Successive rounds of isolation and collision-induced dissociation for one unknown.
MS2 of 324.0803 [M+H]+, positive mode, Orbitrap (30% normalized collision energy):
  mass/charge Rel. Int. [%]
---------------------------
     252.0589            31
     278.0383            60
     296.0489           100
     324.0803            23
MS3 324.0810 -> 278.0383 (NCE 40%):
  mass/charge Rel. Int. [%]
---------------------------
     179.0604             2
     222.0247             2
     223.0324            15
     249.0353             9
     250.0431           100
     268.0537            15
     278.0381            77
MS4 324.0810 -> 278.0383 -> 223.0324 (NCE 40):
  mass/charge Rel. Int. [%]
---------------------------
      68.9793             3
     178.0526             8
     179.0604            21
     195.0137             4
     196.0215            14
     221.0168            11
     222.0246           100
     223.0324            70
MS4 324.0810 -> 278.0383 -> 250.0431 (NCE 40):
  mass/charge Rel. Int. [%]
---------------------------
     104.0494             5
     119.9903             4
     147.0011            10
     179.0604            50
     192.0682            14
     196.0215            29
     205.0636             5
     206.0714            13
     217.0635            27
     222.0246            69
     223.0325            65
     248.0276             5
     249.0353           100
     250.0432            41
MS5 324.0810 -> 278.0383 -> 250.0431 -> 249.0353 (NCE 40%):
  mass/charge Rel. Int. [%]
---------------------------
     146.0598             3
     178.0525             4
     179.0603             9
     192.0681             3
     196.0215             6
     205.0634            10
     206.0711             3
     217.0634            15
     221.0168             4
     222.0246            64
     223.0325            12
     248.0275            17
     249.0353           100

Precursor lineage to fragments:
C17H14N3O2S+ -(C2H6O)-> C15H8N3OS+ -(C2HNO)-> C13H7N2S+
C17H14N3O2S+ -(C2H6O)-> C15H8N3OS+ -(CO)-> C14H8N3S+ -(H)-> C14H7N3S+
formula: C17H13N3O2S
smiles: CCOC(=O)c1sc2nccc3c2c1N=CN3c1ccccc1
